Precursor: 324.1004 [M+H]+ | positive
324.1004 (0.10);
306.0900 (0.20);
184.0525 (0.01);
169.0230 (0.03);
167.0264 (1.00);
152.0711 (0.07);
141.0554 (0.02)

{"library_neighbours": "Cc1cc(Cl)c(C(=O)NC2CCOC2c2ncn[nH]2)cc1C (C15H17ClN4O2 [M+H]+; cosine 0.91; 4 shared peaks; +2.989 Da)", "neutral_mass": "323.0924", "candidate_formulas": "C17H14ClN5 (-2.0 ppm), C16H18ClNO4 (+2.1 ppm), C13H20F2NO2PS (+3.3 ppm), C18H9N7 (+3.7 ppm), C10H20ClF2NO6 (-4.9 ppm); 62 CHNOPSFCl formulas within 10 ppm", "formula": "C16H18ClNO4", "smiles": "O=C(O)C1CCC(C(=O)NCc2cc(Cl)cc3c2OCC3)C1", "instrument": "Bruker timsTOF Pro 2", "collision_energy": "20 eV", "ccs": "178.0"}
